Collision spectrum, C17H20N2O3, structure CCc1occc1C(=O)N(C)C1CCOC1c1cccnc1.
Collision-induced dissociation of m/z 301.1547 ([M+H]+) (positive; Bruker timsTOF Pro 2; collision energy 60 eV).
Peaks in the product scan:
s (30-100%): 79.042 / 80.049 / 103.054 / 108.021 / 123.044 / 130.065 / 131.049 / 148.076
m (5-30%): 77.038 / 80.025 / 93.057 / 93.070 / 95.049 / 110.060 / 121.065 / 133.053
